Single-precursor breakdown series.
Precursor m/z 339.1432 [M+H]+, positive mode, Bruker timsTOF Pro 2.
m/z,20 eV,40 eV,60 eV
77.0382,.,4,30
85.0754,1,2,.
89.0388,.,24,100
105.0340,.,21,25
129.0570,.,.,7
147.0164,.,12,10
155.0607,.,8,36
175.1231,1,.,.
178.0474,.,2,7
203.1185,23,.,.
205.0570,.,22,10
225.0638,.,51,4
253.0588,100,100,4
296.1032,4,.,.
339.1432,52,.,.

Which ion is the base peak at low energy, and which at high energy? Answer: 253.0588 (C12H8F3N2O+) and 89.0388 (C7H5+), respectively.
fragments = 253.0588 C12H8F3N2O+; 225.0638 C11H8F3N2+; 205.0570 C11H7F2N2+; 203.1185 C12H15N2O+; 155.0607 C10H7N2+; 147.0164 C5H2F3N2+; 105.0340 C7H5O+; 89.0388 C7H5+
formula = C16H17F3N4O
smiles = O=C(c1ccc(Cn2ccc(C(F)(F)F)n2)cc1)N1CCNCC1
